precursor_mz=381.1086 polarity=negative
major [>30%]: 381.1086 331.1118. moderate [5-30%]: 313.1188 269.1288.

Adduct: [M-H]-
Formula: C18H20F2N2O3S
Groups: tertiary amine; aniline nitrogen; sulfonamide; benzene ring
Smiles: CCCN1Cc2cccc(NS(=O)(=O)c3ccccc3OC(F)F)c2C1
Instrument: Orbitrap ID-X
Collision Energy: NCE 20
